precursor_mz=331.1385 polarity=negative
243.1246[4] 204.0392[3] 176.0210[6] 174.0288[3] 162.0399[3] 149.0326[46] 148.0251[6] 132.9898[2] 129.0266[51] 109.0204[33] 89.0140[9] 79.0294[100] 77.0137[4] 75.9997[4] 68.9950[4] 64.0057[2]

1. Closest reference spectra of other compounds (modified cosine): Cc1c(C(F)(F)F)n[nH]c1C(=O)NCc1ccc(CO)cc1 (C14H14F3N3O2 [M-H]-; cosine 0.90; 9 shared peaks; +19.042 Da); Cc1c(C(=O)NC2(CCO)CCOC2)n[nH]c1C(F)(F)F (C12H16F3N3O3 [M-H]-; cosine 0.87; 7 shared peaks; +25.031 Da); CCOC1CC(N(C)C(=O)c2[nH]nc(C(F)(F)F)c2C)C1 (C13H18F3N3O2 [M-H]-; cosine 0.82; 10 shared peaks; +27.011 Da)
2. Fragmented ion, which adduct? [M-H]-
3. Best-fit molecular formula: C14H19F3N4O2
4. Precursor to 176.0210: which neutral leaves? C8H15N2O
5. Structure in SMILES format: Cc1c(C(F)(F)F)n[nH]c1C(=O)N1CCCC(CC(N)=O)CC1
6. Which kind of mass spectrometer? Bruker timsTOF Pro 2
7. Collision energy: 60 eV
8. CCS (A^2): 182.0
